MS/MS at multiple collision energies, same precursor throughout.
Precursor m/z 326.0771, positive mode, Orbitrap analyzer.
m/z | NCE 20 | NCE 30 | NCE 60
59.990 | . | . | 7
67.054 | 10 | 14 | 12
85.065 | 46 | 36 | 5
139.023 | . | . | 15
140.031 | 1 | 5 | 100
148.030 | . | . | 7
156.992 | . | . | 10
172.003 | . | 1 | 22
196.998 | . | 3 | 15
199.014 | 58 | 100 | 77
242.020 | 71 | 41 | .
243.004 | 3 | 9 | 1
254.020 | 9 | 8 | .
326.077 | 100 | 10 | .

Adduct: [M+H]+
Formula: C14H13F2N3O2S
Smiles: O=C(NCC1CCCO1)c1nnc(-c2c(F)cccc2F)s1
